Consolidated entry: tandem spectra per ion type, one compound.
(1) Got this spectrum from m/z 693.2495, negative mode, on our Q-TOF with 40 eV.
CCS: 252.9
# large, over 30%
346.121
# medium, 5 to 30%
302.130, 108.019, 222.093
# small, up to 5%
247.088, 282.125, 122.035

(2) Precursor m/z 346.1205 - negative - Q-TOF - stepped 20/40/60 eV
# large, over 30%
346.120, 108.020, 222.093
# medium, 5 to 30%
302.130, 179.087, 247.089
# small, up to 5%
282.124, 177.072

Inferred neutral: 347.1284 from 693.2495 as [2M-H]-; 347.1278 from 346.1205 as [M-H]-
Q: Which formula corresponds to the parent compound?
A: C17H18FN3O4
Q: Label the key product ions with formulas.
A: from the [M-H]- precursor, 302.130 C16H17FN3O2-; 282.124 C16H16N3O2-; 222.093 C12H13FNO2-; 108.020 C4H2N3O-
Q: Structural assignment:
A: O=C(O)Cn1ccc(NC(=O)C2(c3ccc(F)cc3)CCOCC2)n1
